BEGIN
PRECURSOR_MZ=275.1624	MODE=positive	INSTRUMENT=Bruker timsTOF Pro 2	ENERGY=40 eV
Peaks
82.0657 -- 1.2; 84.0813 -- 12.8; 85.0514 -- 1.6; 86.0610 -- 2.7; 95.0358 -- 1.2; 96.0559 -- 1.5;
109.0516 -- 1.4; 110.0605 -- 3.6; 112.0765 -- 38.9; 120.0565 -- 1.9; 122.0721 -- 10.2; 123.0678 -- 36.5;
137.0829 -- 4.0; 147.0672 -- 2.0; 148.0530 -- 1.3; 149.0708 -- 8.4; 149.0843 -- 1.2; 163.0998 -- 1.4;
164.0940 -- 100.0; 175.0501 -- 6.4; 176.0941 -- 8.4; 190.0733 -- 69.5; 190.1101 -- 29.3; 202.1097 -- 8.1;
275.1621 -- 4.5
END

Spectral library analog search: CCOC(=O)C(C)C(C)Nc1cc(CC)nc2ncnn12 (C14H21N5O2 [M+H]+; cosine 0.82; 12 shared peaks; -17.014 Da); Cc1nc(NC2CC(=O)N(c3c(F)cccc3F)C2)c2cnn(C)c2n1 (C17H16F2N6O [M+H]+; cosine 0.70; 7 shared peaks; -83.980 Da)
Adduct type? [M+H]+
Formula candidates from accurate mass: C11H23N4O2P (-2.7 ppm), C13H18N6O (+3.3 ppm), C12H23ClN4O (-3.3 ppm), C7H20F2N6O3 (-5.0 ppm), C18H20F2 (+6.6 ppm); 14 CHNOPSFCl formulas within 10 ppm
Molecular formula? C13H18N6O
Annotated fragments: 190.1101 C9H12N5+, 190.0733 C8H8N5O+, 164.0940 C7H10N5+, 112.0765 C6H10NO+, 84.0813 C5H10N+
Resolved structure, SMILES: CCc1cc(NC2CCN(C)C(=O)C2)n2ncnc2n1
